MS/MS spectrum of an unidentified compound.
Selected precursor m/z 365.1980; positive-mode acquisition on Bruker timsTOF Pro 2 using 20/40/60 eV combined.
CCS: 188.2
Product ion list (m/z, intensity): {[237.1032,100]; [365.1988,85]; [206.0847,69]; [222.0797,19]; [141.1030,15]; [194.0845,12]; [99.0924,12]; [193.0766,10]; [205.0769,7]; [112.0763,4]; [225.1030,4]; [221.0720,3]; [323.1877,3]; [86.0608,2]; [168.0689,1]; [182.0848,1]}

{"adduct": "[M+H]+", "formula": "C21H24N4O2", "name": "1-(4-{[1-(4-methoxyphenyl)-1H-1,3-benzodiazol-2-yl]methyl}piperazin-1-yl)ethan-1-one", "smiles": "COc1ccc(-n2c(CN3CCN(C(C)=O)CC3)nc3ccccc32)cc1"}
